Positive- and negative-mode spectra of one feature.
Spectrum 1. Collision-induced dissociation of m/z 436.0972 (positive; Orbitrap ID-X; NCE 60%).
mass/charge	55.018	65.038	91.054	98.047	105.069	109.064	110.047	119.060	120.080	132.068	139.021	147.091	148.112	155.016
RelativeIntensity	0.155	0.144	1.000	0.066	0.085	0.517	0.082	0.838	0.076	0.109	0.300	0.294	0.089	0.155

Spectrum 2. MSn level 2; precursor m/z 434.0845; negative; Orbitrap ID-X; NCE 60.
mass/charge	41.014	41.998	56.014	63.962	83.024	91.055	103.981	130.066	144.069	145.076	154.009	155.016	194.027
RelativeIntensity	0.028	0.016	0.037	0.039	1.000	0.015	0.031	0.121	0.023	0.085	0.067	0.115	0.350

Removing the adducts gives 435.0899 from 436.0972 as [M+H]+, 435.0918 from 434.0845 as [M-H]-.
What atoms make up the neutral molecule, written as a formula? C19H21N3O5S2. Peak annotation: from the [M+H]+ precursor, 155.016 C7H7O2S+; 139.021 C7H7OS+; 110.047 C5H6N2O+; 98.047 C4H6N2O+; 91.054 C7H7+. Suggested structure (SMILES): Cc1ccc(S(=O)(=O)Cc2noc(CCNS(=O)(=O)c3ccc(C)cc3)n2)cc1. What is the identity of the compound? 4-METHYL-N-(2-{3-[(4-METHYLBENZENESULFONYL)METHYL]-1,2,4-OXADIAZOL-5-YL}ETHYL)BENZENE-1-SULFONAMIDE.
